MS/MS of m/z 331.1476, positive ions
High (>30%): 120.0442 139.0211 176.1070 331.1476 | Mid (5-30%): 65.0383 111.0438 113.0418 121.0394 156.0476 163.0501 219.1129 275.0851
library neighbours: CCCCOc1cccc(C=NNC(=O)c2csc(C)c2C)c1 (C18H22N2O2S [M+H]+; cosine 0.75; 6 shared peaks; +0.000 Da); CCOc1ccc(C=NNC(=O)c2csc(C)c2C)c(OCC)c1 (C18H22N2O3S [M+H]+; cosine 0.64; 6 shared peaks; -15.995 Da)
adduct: [M+H]+
candidate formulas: C9H24FN6O2PS (0.0 ppm), C18H22N2O2S (+0.4 ppm), C16H16F2N6 (-0.4 ppm), C16H24FO4P (+2.1 ppm), C12H25Cl2FN4O (+4.2 ppm); 28 CHNOPSFCl formulas within 5 ppm
formula: C18H22N2O2S
smiles: Cc1scc(C(=O)NN=Cc2ccc(OCC(C)C)cc2)c1C
name: N'-(4-isobutoxybenzylidene)-4,5-dimethyl-3-thiophenecarbohydrazide
instrument: Orbitrap ID-X
collision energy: NCE 20/30/60 merged
